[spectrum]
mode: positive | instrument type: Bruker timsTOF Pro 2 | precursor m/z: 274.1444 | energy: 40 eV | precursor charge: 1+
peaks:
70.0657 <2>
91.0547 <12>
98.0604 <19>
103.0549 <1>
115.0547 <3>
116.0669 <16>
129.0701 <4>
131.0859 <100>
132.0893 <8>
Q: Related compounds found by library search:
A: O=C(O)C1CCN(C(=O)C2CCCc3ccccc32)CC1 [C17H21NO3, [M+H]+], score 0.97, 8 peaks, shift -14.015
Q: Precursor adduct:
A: [M+H]+
Q: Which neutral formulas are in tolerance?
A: C7H21FN5O3P (+1.9 ppm), C16H19NO3 (+2.3 ppm), C10H21F2NO5 (-6.1 ppm); 13 CHNOPSFCl formulas within 10 ppm
Q: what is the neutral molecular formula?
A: C16H19NO3
Q: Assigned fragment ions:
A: 131.0859 C10H11+, 129.0701 C10H9+, 115.0547 C9H7+, 98.0604 C5H8NO+, 91.0547 C7H7+
Q: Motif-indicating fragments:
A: 91.0547 = benzyl/tropylium
Q: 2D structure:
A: c1cc2c(cc1CC(=O)N1CCC(C(=O)O)C1)CCC2
